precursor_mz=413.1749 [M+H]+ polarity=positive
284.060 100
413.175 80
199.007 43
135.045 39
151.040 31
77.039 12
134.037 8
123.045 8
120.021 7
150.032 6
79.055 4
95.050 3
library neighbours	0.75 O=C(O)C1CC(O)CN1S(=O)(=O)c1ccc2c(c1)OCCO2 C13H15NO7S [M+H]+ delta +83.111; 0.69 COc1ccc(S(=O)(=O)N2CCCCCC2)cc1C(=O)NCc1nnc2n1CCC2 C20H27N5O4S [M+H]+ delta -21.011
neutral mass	412.1668
candidate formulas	C19H28N2O6S (+2.0 ppm), C18H21ClN10 (+9.0 ppm), C22H30ClFO2S (+9.0 ppm), C12H28ClF3N6O2S (+10.0 ppm); 143 CHNOPSFCl formulas within 10 ppm
formula	C19H28N2O6S
precursor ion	C19H29N2O6S+
fragments	284.060 C12H14NO5S+, 199.007 C8H7O4S+, 135.045 C8H7O2+
smiles	CCC1CN(C(=O)c2cc(S(=O)(=O)N3CCOCC3)ccc2OC)CCCO1
name	2-ethyl-4-[2-methoxy-5-(morpholine-4-sulfonyl)benzoyl]-1,4-oxazepane
instrument	Bruker timsTOF Pro 2
collision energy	stepped 20/40/60 eV
ccs	198.4
